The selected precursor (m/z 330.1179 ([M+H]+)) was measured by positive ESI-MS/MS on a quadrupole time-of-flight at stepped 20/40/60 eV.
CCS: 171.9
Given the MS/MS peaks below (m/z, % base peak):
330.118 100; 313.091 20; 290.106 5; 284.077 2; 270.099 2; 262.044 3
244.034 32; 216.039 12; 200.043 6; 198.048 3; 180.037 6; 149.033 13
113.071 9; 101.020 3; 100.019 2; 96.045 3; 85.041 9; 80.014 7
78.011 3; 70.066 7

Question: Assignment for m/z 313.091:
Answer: C13H12F3N4O2+
Question: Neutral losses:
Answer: H3N (ammonia) to 313.091
Question: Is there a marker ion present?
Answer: 70.066 = pyrrolinium (proline/pyrrolidine immonium)
Question: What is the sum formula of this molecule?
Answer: C13H14F3N5O2
Question: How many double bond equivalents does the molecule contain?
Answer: 8
Question: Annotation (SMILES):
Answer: NC1CCN(C(=O)c2cc(Cn3ccc(C(F)(F)F)n3)on2)C1
